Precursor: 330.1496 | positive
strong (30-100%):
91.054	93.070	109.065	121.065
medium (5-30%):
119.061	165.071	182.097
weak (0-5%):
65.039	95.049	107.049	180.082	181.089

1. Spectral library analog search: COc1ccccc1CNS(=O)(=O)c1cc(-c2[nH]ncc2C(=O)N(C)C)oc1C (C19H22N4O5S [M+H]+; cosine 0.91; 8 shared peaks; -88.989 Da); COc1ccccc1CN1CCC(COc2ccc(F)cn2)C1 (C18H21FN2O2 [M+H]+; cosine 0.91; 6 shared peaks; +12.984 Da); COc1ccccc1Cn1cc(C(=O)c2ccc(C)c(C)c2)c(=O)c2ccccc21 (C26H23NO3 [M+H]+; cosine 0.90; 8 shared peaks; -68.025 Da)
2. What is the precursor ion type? [M+H]+
3. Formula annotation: C22H19NO2
4. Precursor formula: C22H20NO2+
5. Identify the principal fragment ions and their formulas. 121.065 C8H9O+; 109.065 C7H9O+; 91.054 C7H7+
6. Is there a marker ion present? 91.054 = benzyl/tropylium
7. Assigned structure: c1ccc(OC)c(CC(=O)Nc2ccc3c(c2)Cc2ccccc2-3)c1
8. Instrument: Orbitrap ID-X
9. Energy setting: NCE 60%
